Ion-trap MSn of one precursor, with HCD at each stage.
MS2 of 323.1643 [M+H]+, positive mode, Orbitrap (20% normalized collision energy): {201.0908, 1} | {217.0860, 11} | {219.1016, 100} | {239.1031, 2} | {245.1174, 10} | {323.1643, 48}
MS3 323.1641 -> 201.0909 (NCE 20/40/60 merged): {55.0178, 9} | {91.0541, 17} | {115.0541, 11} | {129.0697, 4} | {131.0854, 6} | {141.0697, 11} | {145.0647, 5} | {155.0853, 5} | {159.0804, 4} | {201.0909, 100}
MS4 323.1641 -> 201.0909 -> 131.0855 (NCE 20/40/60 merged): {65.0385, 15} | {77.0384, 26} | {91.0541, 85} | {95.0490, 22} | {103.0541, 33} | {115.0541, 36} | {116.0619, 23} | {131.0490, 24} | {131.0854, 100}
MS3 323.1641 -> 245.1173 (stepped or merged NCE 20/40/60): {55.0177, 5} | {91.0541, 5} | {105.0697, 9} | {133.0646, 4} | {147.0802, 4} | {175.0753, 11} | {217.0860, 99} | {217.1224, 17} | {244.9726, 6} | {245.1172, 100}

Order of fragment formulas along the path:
C21H23O3+ -(C8H10O)-> C13H13O2+ -(C3H2O2)-> C10H11+
C21H23O3+ -(C6H6)-> C15H17O3+
Q: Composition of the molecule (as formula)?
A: C21H22O3
Q: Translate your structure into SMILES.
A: O=C1CCCC2=C1C(CCc1ccccc1)C1=C(CCCC1=O)O2
